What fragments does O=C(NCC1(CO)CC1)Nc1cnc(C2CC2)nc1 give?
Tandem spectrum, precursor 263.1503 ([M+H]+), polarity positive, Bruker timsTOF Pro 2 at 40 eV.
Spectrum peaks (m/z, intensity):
tall: [134.035 [C6H4N3O+] 162.067 [C8H8N3O+]]
medium: [108.056 [C5H6N3+] 109.076 [C6H9N2+] 136.087 [C7H10N3+]]
short: [79.030 [C4H3N2+] 81.045 [C4H5N2+] 106.040 [C5H4N3+] 107.061 [C6H7N2+] 112.051]
